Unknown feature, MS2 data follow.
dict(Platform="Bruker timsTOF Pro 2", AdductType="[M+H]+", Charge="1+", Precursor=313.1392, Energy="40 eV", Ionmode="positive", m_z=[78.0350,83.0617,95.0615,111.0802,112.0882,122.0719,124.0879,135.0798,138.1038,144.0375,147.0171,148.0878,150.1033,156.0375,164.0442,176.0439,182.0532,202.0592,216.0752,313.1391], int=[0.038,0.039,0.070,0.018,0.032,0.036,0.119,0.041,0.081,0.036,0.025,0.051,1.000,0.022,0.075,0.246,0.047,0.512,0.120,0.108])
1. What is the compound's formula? C13H15F3N6
2. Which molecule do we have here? N-{3-ethyl-5H,6H,7H,8H-[1,2,4]triazolo[4,3-a]pyridin-6-yl}-4-(trifluoromethyl)pyrimidin-2-amine
3. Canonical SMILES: CCc1nnc2n1CC(Nc1nccc(C(F)(F)F)n1)CC2
